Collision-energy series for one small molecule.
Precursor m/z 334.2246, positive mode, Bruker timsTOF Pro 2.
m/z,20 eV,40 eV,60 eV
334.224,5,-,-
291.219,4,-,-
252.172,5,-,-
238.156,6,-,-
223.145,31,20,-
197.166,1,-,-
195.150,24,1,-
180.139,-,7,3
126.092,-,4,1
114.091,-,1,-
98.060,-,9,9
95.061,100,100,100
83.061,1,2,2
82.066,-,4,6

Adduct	[M+H]+
Fragments	223.145 C12H19N2O2+, 195.150 C11H19N2O+, 95.061 C5H7N2+
Formula	C17H27N5O2
Name	N-[(1-methyl-1H-pyrazol-4-yl)methyl]-4-[2-oxo-2-(pyrrolidin-1-yl)ethyl]piperidine-1-carboxamide
Smiles	Cn1cc(CNC(=O)N2CCC(CC(=O)N3CCCC3)CC2)cn1
